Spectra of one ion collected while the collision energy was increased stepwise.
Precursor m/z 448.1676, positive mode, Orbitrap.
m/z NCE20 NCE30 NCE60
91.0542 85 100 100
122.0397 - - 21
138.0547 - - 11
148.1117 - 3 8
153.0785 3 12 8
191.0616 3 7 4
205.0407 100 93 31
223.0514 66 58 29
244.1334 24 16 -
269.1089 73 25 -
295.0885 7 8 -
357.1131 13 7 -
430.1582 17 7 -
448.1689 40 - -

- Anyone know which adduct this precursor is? [M+H]+
- Main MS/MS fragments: 430.1582 C25H21FN3O3+, 269.1089 C16H14FN2O+, 153.0785 C8H11NO2+, 138.0547 C7H8NO2+, 91.0542 C7H7+
- Give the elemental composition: C25H22FN3O4
- Give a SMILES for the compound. COc1ccc(OC)c(NC(=O)c2nn(-c3ccc(F)cc3)cc2OCc2ccccc2)c1
